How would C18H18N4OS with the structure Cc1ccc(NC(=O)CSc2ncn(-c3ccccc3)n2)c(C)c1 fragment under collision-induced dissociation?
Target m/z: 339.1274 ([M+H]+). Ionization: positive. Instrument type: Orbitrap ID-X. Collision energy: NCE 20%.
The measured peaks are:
m/z=178.0432, I=3 "C8H8N3S+"
m/z=190.0432, I=25 "C9H8N3S+"
m/z=208.0538, I=11
m/z=218.0381, I=100 "C10H8N3OS+"
m/z=321.1164, I=11 "C18H17N4S+"
m/z=339.1268, I=18 "C18H19N4OS+"
